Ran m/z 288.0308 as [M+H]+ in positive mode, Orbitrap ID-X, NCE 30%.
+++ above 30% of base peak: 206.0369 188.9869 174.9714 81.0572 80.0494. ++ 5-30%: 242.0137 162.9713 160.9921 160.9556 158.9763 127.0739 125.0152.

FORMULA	C11H11Cl2N3O2
GROUPS	alcohol, benzene ring, aryl chloride
SMILES	OCc1cn(CCOc2c(Cl)cccc2Cl)nn1
